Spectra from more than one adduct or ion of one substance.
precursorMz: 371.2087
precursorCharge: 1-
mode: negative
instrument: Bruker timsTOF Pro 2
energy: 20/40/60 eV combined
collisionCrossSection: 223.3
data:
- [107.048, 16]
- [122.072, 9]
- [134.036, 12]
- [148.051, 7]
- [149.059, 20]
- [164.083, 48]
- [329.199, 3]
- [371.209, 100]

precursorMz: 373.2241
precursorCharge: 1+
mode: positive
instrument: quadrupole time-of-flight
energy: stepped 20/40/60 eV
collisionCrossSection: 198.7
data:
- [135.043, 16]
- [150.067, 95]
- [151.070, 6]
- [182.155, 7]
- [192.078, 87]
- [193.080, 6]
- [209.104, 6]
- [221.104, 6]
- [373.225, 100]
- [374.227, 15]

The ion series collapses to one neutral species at 372.2160 from 371.2087 as [M-H]-, 372.2168 from 373.2241 as [M+H]+.
Q: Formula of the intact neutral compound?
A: C20H28N4O3
Q: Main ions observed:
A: from the [M-H]- precursor, 164.083 C8H10N3O-, 149.059 C9H9O2-, 134.036 C6H4N3O-, 122.072 C6H8N3-, 107.048 C7H7O-
Q: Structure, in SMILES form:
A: CC(=O)N(C)c1ccc(NC(=O)N2CC3(CCC3)C2C2CCOCC2)cn1
